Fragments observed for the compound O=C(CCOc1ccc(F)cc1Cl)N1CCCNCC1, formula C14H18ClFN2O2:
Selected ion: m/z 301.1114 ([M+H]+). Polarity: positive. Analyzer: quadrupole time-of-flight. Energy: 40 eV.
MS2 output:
above 30% of base peak: 101.1084 [C5H13N2+] / 159.0019 [C7H5ClFO+]
5-30%: 84.0805 [C5H10N+] / 95.0297 [C6H4F+] / 99.0557 [C4H7N2O+] / 99.0919 [C5H11N2+] / 112.0765 [C6H10NO+] / 113.0843 [C6H11NO+] / 128.9908 [C6H3ClF+] / 131.0064 [C6H5ClF+] / 155.1181 [C8H15N2O+] / 201.0123 [C9H7ClFO2+]
Ion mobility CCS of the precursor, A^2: 163.3
